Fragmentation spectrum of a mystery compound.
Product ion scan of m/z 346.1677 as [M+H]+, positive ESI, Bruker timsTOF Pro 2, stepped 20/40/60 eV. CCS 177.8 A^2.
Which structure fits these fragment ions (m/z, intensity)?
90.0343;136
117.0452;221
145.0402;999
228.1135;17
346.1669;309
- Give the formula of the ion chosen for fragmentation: C20H20N5O+
- Interpreted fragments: 145.0402 C8H5N2O+, 117.0452 C7H5N2+, 90.0343 C6H4N+
- Calculated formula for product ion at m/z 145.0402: C8H5N2O+
- Elemental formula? C20H19N5O
- Does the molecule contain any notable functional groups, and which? amide; aniline nitrogen; nitrile; benzene ring; pyrazole
- Structure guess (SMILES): C(#N)c1ccccc1N1CCCN(C(=O)c2cccc3cn[nH]c23)CC1
- Compound: 2-[4-(1H-indazole-7-carbonyl)-1,4-diazepan-1-yl]benzonitrile
